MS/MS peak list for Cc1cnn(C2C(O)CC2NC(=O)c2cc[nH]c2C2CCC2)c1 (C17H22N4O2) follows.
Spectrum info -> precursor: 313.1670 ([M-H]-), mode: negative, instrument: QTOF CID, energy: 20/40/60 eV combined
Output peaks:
{92.051, 54} C6H6N-; {120.082, 23} C8H10N-; {135.056, 2} C7H7N2O-; {161.072, 11} C9H9N2O-; {189.104, 8} C11H13N2O-
{285.136, 27} C15H17N4O2-; {313.167, 100} C17H21N4O2-
Collision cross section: 177.6
